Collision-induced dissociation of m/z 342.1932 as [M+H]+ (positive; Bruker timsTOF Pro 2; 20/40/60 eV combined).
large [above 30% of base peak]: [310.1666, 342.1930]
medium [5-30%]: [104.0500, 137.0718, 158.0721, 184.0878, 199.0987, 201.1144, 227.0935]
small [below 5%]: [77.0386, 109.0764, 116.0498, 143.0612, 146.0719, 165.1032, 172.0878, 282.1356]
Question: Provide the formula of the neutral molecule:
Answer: C18H23N5O2
Question: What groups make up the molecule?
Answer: methoxy; urea; benzene ring
Question: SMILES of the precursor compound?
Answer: COC1(CNC(=O)N2CCn3c(nnc3-c3ccccc3)C2)CCC1
